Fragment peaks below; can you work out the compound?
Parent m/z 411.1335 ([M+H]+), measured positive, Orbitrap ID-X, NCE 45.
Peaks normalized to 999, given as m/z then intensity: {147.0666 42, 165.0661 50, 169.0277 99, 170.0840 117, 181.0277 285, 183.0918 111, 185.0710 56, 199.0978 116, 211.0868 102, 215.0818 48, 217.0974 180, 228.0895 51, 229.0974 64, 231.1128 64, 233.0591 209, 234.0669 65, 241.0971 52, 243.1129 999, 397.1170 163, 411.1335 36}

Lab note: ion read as [M+H]+, so M = 411.1335 - 1.0073 = 410.1262 Da.
How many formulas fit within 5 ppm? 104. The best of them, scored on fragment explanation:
C15H16F2N8O4 -0.1 ppm, 100%
C20H19ClN6O2 +1.0 ppm, 100%
C19H19N6O3P +1.5 ppm, 100%
Tie-break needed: C20H19ClN6O2 = C15H16F2N8O4 on fragment coverage. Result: C20H19ClN6O2 (+1.0 ppm, RDBE 14).
Diagnostic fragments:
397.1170 C19H18ClN6O2+, loss of CH2
243.1129 C14H15N2O2+, loss of C6H5ClN4
233.0591 C11H10ClN4+, loss of C9H10N2O2
217.0974 C12H13N2O2+, loss of C8H7ClN4
181.0277 C7H6ClN4+, loss of C13H14N2O2
Fragment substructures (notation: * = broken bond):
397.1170 *OC(=O)c1ccc2nc(C3CCN(c4ncnc5[nH]cc(Cl)c45)CC3)[nH]c2c1
243.1129 *CCC(CC*)c1nc2ccc(C(=O)OC)cc2[nH]1
233.0591 *C1CCN(c2ncnc3[nH]cc(Cl)c23)CC1
Identified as COC(=O)c1ccc2nc(C3CCN(c4ncnc5[nH]cc(Cl)c45)CC3)[nH]c2c1 (molecular formula C20H19ClN6O2).
